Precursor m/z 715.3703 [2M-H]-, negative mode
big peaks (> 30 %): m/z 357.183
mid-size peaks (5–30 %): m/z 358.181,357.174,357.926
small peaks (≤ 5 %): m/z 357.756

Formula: C20H26N2O4
Instrument: Bruker timsTOF Pro 2
Collision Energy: 20 eV
Ccs: 262.7
